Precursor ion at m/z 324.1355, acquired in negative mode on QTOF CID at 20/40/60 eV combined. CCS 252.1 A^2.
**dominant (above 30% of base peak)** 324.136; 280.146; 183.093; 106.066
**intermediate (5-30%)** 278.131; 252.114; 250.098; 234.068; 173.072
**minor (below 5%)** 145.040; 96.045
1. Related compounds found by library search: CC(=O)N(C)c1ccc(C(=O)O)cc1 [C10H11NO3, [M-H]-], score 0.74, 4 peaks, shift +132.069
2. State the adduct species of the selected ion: [M-H]-
3. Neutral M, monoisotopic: 325.1426
4. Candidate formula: C18H19N3O3
5. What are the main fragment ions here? 280.146 C17H18N3O-; 183.093 C12H11N2-; 106.066 C7H8N-
6. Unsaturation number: 11
7. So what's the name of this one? 1-{6-[methyl(phenyl)amino]pyridine-3-carbonyl}pyrrolidine-2-carboxylic acid
8. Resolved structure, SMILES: CN(c1ccccc1)c1ccc(C(=O)N2CCCC2C(=O)O)cn1
